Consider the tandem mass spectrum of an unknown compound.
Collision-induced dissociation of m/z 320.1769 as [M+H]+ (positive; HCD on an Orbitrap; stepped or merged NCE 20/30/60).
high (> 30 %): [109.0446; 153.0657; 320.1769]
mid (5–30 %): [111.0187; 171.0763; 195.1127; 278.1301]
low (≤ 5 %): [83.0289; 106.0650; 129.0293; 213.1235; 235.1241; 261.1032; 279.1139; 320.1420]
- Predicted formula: C17H22FN3O2
- Predicted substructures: amide; benzene ring; pyrazole; aryl fluoride
- Predicted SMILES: CCCOc1nn(CCC)cc1C(=O)NCc1ccc(F)cc1
